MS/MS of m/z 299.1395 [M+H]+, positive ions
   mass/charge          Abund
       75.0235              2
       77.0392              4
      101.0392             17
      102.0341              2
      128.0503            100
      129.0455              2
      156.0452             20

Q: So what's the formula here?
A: C17H18N2O3
Q: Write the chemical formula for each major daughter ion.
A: 156.0452 C10H6NO+; 128.0503 C9H6N+; 77.0392 C6H5+
Q: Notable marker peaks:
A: 77.0392 = phenyl
Q: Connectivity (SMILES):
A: c1ccnc2c(C(=O)N3CC(C(=O)O)CCC3C)cccc12
Q: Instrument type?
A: Bruker timsTOF Pro 2
Q: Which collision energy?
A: 60 eV
Q: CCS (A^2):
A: 166.2
